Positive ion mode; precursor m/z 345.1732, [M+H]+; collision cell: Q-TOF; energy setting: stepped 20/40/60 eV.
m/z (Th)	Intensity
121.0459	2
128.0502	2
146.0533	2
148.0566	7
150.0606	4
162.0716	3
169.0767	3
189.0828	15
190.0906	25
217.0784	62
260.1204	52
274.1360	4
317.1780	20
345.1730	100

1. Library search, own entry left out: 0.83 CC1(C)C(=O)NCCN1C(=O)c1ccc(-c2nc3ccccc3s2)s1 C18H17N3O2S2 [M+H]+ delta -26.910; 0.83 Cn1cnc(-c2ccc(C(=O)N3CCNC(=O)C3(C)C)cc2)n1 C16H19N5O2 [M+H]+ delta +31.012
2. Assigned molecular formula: C18H21FN4O2
3. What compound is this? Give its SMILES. C1(=O)NCCN(C(=O)c2ccc(-n3nc(C)cc3C)c(F)c2)C1(C)C
